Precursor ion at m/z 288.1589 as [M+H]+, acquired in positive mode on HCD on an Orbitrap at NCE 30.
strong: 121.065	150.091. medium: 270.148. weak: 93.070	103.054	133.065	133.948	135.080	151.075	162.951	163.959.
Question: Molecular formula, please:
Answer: C17H21NO3
Question: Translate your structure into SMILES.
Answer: CC(NCCc1ccc(O)cc1)C(O)c1ccc(O)cc1
Question: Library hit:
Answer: ritodrine
